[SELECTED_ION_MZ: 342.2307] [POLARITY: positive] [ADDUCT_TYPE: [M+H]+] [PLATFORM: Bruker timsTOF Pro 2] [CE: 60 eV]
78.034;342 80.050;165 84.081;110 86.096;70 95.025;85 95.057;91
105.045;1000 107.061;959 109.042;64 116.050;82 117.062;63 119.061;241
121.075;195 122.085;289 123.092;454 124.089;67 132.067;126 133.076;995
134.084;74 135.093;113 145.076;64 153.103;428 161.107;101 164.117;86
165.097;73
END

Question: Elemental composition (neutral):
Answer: C19H27N5O
Question: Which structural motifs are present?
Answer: secondary amine; aniline nitrogen; pyridine; piperidine; imidazole
Question: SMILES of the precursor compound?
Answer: Cn1ccnc1C1OCCC1CNC1CCN(c2ccncc2)CC1
